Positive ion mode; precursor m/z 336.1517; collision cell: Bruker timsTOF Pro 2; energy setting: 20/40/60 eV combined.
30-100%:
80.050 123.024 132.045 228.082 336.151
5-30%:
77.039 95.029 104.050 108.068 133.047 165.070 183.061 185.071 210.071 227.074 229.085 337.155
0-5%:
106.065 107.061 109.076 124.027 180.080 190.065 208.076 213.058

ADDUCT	[M+H]+
NEUTRAL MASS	335.1434
PRECURSOR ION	C20H19FN3O+
FORMULA	C20H18FN3O
RDBE	13
GROUPS	amide; secondary amine; benzene ring; pyridine; aryl fluoride
SMILES	O=C(Nc1cccc(CNCc2ccncc2)c1)c1cccc(F)c1
NAME	3-fluoro-N-[3-({[(pyridin-4-yl)methyl]amino}methyl)phenyl]benzamide
